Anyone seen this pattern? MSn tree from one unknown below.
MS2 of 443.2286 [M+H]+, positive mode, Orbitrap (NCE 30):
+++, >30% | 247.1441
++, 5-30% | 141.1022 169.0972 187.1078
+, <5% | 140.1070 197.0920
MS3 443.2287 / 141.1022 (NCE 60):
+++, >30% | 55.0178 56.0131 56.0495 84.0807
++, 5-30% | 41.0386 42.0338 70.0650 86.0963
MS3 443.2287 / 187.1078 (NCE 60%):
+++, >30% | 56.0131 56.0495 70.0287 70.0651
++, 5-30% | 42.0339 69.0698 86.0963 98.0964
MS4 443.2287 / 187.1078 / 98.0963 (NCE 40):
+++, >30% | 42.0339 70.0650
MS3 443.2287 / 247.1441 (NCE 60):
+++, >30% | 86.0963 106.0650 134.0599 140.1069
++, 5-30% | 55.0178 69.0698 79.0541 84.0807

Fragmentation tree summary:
C23H31N4O5+, minus C16H18N2O4 gives C7H13N2O+
C23H31N4O5+, minus C9H12N2O3 gives C14H19N2O2+
Which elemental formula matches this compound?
C23H30N4O5
Elucidated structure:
CCC1(CC)NC(=O)N(CC(=O)N2CC(C(=O)N3CCCCC3)Oc3ccccc32)C1=O
